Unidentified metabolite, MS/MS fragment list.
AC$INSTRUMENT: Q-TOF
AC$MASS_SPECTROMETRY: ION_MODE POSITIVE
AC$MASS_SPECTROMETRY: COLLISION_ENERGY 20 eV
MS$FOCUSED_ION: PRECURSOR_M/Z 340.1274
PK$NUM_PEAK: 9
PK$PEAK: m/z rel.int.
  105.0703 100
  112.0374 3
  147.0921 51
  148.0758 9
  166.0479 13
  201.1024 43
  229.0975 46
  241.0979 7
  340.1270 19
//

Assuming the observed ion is [M+H]+, M is 340.1274 - 1.0073 = 339.1201 Da.
For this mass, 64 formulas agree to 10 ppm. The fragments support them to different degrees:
C9H16F3N9S -0.1 ppm, 100%
C16H16F3N3O2 +2.0 ppm, 100%
C14H13N9O2 +2.7 ppm, 100%
C18H17N3O4 -5.3 ppm, 100%
NOTE: C16H16F3N3O2 and C14H13N9O2 tie on coverage -> reporting C16H16F3N3O2 (+2.0 ppm, RDBE 9)
Annotated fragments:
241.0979 C14H13N2O2+, loss of C2H4F3N
229.0975 C13H13N2O2+, loss of C3H4F3N
201.1024 C12H13N2O+, loss of C4H4F3NO
166.0479 C6H7F3NO+, loss of C10H10N2O
147.0921 C9H11N2+, loss of C7H6F3NO2
112.0374 C3H5F3N+, loss of C13H12N2O2
105.0703 C8H9+, loss of C8H8F3N3O2
Substructure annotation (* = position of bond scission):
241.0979 *CC(CC(*)=O)c1nc(Cc2ccc(C)cc2)no1
229.0975 *C(=O)CC(*)c1nc(Cc2ccc(C)cc2)no1
166.0479 *C1CC(=O)N(CC(F)(F)F)C1
112.0374 *CN(*)CC(F)(F)F
Everything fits Cc1ccc(Cc2noc(C3CC(=O)N(CC(F)(F)F)C3)n2)cc1, a C16H16F3N3O2 molecule.
